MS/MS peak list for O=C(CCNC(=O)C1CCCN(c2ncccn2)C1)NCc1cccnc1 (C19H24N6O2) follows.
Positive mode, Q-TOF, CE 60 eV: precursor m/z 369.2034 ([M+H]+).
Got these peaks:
strong (>30%): 108.056 134.072 162.103
medium (5-30%): 79.029 92.050 96.055 97.040 106.040 120.056 122.072 172.087
weak (<5%): 107.061 109.076 147.079 160.087 189.113 190.098
